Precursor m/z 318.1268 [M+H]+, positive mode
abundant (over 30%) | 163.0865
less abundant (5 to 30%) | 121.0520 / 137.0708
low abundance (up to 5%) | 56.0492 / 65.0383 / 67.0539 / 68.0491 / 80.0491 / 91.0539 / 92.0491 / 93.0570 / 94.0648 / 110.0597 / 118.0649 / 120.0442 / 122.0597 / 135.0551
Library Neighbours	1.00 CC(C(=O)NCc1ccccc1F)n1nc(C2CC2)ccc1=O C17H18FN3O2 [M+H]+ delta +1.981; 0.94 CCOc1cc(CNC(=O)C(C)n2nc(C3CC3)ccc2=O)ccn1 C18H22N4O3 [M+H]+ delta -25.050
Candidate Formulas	C16H19N3O2S (-0.9 ppm), C10H18F3N3O5 (-1.0 ppm), C16H16F5N (-2.4 ppm), C10H22Cl2FN5O (+3.1 ppm), C13H20FN3O3S (-4.5 ppm); 24 CHNOPSFCl formulas within 5 ppm
Formula	C16H19N3O2S
Precursor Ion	C16H20N3O2S+
Fragments	163.0865 C9H11N2O+; 137.0708 C7H9N2O+; 121.0520 C7H7NO+; 120.0442 C7H6NO+
Smiles	CC(C(=O)NCCc1cccs1)n1nc(C2CC2)ccc1=O
Instrument	Orbitrap ID-X
Collision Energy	NCE 60%
